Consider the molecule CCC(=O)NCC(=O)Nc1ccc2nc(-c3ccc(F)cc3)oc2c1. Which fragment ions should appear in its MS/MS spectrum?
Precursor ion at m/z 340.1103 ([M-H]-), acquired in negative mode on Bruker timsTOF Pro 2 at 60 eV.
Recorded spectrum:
strong (>30%): 226.054 227.062
medium (5-30%): 75.022 [C6H3-] 146.041 207.056 [C13H7N2O-] 227.067
weak (<5%): 132.034
